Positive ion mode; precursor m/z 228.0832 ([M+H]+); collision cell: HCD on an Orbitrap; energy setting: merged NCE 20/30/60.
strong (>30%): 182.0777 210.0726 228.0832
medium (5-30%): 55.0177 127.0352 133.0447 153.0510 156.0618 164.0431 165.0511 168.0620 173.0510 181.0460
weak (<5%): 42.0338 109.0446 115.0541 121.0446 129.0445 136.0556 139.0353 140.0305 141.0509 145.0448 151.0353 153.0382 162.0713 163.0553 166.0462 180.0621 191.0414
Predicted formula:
C11H11F2NO2
Double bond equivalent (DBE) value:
6
Tentative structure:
O=C(O)C1CNCC1c1ccc(F)cc1F
What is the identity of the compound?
(3S,4R)-4-(2,4-DIFLUOROPHENYL)PYRROLIDINE-3-CARBOXYLIC ACID
